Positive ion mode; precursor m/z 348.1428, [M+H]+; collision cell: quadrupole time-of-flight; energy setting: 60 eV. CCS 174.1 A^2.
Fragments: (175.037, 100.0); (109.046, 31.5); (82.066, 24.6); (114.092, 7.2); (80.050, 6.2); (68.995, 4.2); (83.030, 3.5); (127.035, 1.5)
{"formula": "C16H20F3NO4", "smiles": "COCC1CC(OC)CN1C(=O)Cc1ccc(OC(F)(F)F)cc1", "name": "1-[(2S,4R)-4-methoxy-2-(methoxymethyl)pyrrolidin-1-yl]-2-[4-(trifluoromethoxy)phenyl]ethan-1-one"}
